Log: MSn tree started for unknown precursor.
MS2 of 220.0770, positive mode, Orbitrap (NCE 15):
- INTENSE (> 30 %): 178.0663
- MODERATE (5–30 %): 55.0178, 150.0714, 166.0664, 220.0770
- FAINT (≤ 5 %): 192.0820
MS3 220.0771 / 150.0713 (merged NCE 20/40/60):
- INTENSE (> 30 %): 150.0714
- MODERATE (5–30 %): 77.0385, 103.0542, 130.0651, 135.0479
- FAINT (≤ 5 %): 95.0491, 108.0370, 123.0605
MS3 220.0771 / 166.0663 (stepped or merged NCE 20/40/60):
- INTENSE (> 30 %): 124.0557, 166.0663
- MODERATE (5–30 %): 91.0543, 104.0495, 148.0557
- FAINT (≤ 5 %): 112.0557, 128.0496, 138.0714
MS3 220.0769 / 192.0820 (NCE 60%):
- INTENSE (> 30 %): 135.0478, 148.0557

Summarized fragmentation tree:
C12H11FNO2+, minus C3H2O2 gives C9H9FN+
C12H11FNO2+, minus C3H2O gives C9H9FNO+
C12H11FNO2+, minus CO gives C11H11FNO+
1. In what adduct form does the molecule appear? [M+H-H2O]+
2. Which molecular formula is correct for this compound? C12H12FNO3
3. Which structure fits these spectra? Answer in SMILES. O=C(O)CCN1C(=O)CCc2cc(F)ccc21
